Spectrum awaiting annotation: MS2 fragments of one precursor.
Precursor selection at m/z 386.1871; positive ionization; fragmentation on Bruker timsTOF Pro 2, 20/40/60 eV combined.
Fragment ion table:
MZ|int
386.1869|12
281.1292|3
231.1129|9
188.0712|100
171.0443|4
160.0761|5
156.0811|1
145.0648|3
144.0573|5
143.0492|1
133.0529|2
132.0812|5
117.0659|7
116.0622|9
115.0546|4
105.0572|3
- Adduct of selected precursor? [M+H]+
- Formula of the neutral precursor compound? C24H23N3O2
- Output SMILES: O=C1CCCc2cc(C(=O)N3CCn4cccc4C3c3ccccc3)ccc2N1
